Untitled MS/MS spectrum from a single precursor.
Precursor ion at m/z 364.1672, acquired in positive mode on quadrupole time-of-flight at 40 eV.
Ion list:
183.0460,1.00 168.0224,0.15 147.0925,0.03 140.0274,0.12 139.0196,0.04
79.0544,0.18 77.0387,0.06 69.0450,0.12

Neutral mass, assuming [M+H]+: 364.1672 - 1.0073 = 363.1599 Da.
66 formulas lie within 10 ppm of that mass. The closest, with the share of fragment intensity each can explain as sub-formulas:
C18H22FN3O4 +1.3 ppm, 100%
C15H23F2N3O5 -1.8 ppm, 100%
C14H21N9OS +2.6 ppm, 100%
C21H21N3O3 +4.5 ppm, 100%
C18H25N3O3S -4.8 ppm, 100%
Coverage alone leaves C18H22FN3O4 and C21H21N3O3 tied. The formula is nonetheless C18H22FN3O4 (+1.3 ppm, RDBE 9).
Assign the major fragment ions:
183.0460 C9H8FO3+, loss of C9H15N3O
139.0196 C7H4FO2+, loss of C11H19N3O2
79.0544 C6H7+, loss of C12H16FN3O4
77.0387 C6H5+, loss of C12H18FN3O4; phenyl
69.0450 C3H5N2+, loss of C15H18FNO4
Fragment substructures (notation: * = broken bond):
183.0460 *C(=O)c1c(F)ccc(OC)c1OC
69.0450 *n1cccn1
It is rac-6-fluoro-N-[(1R,2R)-2-hydroxy-4-[(1H-pyrazol-1-yl)methyl]cyclopentyl]-2,3-dimethoxybenzamide, C18H22FN3O4; SMILES string C1(O)CC(Cn2cccn2)CC1NC(=O)c1c(F)ccc(OC)c1OC.
